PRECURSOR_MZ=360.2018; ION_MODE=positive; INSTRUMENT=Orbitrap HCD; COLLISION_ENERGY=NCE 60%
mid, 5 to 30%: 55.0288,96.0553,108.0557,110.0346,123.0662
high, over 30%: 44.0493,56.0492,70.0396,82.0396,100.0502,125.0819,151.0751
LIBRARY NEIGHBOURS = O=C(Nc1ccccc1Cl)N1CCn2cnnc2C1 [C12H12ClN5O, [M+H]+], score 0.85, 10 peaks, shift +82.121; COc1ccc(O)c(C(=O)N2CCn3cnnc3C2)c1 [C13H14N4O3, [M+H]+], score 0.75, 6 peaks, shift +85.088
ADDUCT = [M+H]+
FORMULA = C18H25N5O3
FRAGMENTS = 125.0819 C5H9N4+; 70.0396 C2H4N3+; 56.0492 C3H6N+
GROUPS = methoxy; urea; benzene ring
SMILES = COc1ccc(CC(C)CNC(=O)N2CCn3cnnc3C2)cc1OC
